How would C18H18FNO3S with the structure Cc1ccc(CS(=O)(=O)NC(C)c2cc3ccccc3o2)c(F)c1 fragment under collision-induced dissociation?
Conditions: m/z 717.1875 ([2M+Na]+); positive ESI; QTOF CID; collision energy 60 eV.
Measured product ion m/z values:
moderate (5-30%) | 117.0703 [C9H9+] 123.0608 [C8H8F+]
intense (above 30% of base peak) | 145.0655
CCS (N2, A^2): 252.2
